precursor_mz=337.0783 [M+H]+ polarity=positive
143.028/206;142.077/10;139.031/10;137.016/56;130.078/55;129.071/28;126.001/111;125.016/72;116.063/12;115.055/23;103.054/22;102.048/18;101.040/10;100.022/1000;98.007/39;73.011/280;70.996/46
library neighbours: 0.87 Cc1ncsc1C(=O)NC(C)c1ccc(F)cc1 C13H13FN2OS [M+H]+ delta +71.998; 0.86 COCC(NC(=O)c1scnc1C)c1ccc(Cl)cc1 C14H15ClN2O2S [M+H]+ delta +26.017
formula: C16H17ClN2O2S
diagnostic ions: 125.016 = chlorobenzyl
groups: amide; benzene ring; thiazole; aryl chloride
smiles: Cc1ncsc1C(=O)NC1(c2ccc(Cl)cc2)CCOCC1
instrument: Bruker timsTOF Pro 2
collision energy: 60 eV
